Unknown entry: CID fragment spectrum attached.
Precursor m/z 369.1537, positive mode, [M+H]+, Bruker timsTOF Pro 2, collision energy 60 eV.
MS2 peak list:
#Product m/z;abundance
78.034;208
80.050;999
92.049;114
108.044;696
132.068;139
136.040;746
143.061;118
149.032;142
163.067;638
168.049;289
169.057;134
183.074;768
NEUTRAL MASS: 368.1460
FORMULA: C17H19F3N4O2
GROUPS: amide, pyridine, imidazole, trifluoromethyl
SMILES: n1c(C(F)(F)F)cn2c1CCC(CN(C)C(=O)c1ccn(C)c(=O)c1)C2
